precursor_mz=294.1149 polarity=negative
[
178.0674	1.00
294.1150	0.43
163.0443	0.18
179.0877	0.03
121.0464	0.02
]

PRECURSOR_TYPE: [M-H]-. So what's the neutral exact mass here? 295.1220. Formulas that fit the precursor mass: C15H18FNO4 (+0.6 ppm), C10H18F5NO3 (+5.1 ppm), C13H23F2NS2 (-6.2 ppm), C12H18N5O2P (+8.0 ppm); 27 CHNOPSFCl formulas within 10 ppm. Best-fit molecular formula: C15H18FNO4. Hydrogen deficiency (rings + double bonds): 7. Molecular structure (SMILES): CN(CC(=O)O)C(=O)c1ccc(F)c(COCC2CC2)c1. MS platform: Bruker timsTOF Pro 2. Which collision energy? 20 eV. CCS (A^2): 166.4.
